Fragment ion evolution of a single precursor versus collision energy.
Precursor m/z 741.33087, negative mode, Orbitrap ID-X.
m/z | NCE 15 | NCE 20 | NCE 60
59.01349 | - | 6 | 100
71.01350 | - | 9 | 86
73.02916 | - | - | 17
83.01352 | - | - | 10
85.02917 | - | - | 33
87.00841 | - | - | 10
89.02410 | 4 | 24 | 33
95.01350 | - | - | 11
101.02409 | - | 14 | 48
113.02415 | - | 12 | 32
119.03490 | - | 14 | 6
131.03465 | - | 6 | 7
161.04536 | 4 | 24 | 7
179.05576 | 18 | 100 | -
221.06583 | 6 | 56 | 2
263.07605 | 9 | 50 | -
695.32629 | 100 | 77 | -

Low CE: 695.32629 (C35H51O14-) most intense. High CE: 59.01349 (C2H3O2-) most intense.
Ion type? [M+HCOO]-. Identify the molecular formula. C35H52O14. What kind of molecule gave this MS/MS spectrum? Steroidal glycosides. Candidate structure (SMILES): CC12CCC(OC3OC(CO)C(O)C(O)C3OC3OC(CO)C(O)C(O)C3O)CC1=CCC1C2CCC2(C)C(C3=CC(=O)OC3)CCC12O. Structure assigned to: Xysmalorin.
